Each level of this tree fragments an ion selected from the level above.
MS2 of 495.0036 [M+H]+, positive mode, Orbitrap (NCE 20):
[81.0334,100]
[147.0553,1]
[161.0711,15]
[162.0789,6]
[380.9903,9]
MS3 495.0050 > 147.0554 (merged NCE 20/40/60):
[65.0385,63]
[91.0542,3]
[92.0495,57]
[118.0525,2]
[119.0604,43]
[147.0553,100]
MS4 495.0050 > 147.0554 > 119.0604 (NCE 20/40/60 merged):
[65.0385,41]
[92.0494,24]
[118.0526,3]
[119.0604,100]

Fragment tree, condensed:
C20H20BrN2O4S2+ -(C12H13BrO3S2)-> C8H7N2O+ -(CO)-> C7H7N2+
- Molecular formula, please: C20H19BrN2O4S2
- Which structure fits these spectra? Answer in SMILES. COc1ccc(C=NNS(=O)(=O)c2ccc(Br)cc2)cc1CSCc1ccco1
